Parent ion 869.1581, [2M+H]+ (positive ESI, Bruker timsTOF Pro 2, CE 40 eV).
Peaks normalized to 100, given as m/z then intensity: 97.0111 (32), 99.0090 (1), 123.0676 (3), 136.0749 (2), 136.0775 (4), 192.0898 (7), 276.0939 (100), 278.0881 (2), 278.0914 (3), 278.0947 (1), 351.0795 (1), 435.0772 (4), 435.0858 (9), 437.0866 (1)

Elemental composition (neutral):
C20H19FN2O4S2
Structure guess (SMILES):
COc1ccccc1N(CC(=O)NCc1cccs1)S(=O)(=O)c1ccc(F)cc1
